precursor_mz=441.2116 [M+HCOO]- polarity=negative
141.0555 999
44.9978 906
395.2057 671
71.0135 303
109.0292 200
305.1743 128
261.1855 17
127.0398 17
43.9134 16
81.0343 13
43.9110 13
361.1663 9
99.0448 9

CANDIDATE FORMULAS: C23H26F2N4 (+2.1 ppm), C25H32O2S (+2.8 ppm), C21H32O7 (-3.5 ppm), C17H37ClN4S2 (-3.6 ppm); 31 CHNOPSFCl formulas within 5 ppm
FORMULA: C21H32O7
PRECURSOR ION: C22H33O9-
FRAGMENTS: 395.2057 C21H31O7-, 141.0555 C7H9O3-, 109.0292 C6H5O2-, 71.0135 C3H3O2-, 44.9978 CHO2-
GROUPS: lactone; alcohol; methoxy
SMILES: COC1OC(O)C2(CCC3(O2)C(C)CC2OC(=O)C4(C)CCCC3(C)C24)C1O
INSTRUMENT: Orbitrap ID-X
COLLISION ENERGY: 30% (normalized)
